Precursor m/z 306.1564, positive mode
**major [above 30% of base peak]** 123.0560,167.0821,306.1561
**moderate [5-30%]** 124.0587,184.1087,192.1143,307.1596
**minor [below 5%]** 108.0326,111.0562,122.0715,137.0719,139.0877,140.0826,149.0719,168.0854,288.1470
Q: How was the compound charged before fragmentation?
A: [M+H]+
Q: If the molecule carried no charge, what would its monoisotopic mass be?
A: 305.1488
Q: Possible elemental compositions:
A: C14H19N5O3 (+1.1 ppm), C9H22F3N5OS (-1.9 ppm), C14H27NO2S2 (+2.6 ppm), C9H20ClN9O (+3.9 ppm); 19 CHNOPSFCl formulas within 10 ppm
Q: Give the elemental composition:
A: C14H19N5O3
Q: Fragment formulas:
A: 288.1470 C14H18N5O2+, 192.1143 C10H14N3O+, 184.1087 C8H14N3O2+, 167.0821 C8H11N2O2+, 140.0826 C6H10N3O+, 123.0560 C6H7N2O+, 122.0715 C6H8N3+, 111.0562 C5H7N2O+
Q: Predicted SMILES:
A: O=C(NC1COCC1Oc1cnn(C)c1)c1cc(CC)n[nH]1
Q: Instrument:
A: Bruker timsTOF Pro 2
Q: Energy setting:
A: 20/40/60 eV combined
Q: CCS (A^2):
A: 171.5
